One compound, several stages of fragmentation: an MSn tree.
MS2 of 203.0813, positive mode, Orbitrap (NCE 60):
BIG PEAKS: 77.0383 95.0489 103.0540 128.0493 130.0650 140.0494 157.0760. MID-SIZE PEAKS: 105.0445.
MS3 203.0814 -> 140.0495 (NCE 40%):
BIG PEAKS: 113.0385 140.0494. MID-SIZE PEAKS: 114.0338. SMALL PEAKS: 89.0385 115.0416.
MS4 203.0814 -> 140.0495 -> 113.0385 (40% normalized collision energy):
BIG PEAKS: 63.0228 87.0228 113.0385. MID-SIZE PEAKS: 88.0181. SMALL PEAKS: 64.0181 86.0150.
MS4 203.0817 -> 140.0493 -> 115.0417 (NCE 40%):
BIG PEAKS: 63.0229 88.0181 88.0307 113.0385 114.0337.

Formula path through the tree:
C11H11N2O2+ -(CH5NO2)-> C10H6N+ -(CHN)-> C9H5+
C11H11N2O2+ -(CH5NO2)-> C10H6N+ -(C2H)-> C8H5N+
Q: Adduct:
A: [M+H]+
Q: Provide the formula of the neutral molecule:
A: C11H10N2O2
Q: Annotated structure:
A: O=C(O)Cn1ccc(-c2ccccc2)n1
